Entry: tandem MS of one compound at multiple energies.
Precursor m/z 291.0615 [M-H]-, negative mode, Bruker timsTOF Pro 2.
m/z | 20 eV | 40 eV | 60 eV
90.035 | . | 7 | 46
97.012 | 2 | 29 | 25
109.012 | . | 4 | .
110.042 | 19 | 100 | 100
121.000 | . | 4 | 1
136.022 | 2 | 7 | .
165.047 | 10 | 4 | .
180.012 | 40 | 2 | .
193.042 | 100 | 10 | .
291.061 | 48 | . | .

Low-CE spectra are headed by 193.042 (C9H6FN2O2-); high-CE spectra are headed by 110.042 (C6H5FN-).
Elemental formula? C14H13FN2O2S. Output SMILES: Cc1ccc(C(=O)NCC(=O)Nc2cccc(F)c2)s1. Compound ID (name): N-(3-fluorophenyl)-2-[(5-methylthiophen-2-yl)formamido]acetamide.
